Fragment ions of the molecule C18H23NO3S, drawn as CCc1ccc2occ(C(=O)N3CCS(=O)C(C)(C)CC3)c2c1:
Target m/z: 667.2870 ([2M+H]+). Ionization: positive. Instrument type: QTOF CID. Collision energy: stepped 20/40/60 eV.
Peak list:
S, 30-100%: [334.148 [C18H24NO3S+]]
M, 5-30%: [88.022 [C3H6NS+],173.060 [C11H9O2+],266.085 [C13H16NO3S+]]
W, 0-5%: [76.023 [C2H6NS+],144.084 [C7H14NS+]]
Ion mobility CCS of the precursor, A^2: 251.3
